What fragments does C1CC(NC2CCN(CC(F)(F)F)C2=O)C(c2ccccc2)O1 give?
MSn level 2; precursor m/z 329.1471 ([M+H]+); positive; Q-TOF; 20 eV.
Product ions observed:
91.0548 (17), 105.0339 (3), 117.0704 (3), 119.0492 (2), 119.0860 (5), 129.0701 (5), 133.0887 (3), 145.0889 (15), 147.0808 (100), 183.0744 (16), 184.1126 (3), 299.1372 (91), 311.1370 (66), 329.1478 (9)
